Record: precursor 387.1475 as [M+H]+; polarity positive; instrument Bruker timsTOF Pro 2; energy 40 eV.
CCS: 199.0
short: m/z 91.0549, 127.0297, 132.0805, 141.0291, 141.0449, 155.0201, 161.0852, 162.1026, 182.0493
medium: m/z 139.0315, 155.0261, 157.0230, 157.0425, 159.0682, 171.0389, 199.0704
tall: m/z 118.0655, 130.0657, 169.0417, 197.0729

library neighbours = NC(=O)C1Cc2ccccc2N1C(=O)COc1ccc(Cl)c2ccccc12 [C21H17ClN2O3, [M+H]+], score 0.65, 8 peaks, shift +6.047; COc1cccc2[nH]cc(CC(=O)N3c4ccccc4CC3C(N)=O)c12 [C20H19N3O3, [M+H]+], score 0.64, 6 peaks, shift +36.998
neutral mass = 386.1397
candidate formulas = C13H25Cl2FN6O2 (+0.6 ppm), C15H26F3N2O2PS (-0.6 ppm), C21H23ClN2O3 (+1.3 ppm), C15H27FO8S (-2.2 ppm); 124 CHNOPSFCl formulas within 10 ppm
formula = C21H23ClN2O3
precursor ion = C21H24ClN2O3+
fragments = 197.0729 C11H14ClO+, 169.0417 C9H10ClO+, 155.0261 C8H8ClO+, 130.0657 C9H8N+, 118.0655 C8H8N+
diagnostic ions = 91.0549 = benzyl/tropylium
smiles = C(C)(C)c1cc(Cl)c(C)cc1OCC(=O)N1c2ccccc2CC1C(N)=O
name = (2S)-1-{2-[4-chloro-5-methyl-2-(propan-2-yl)phenoxy]acetyl}-2,3-dihydro-1H-indole-2-carboxamide
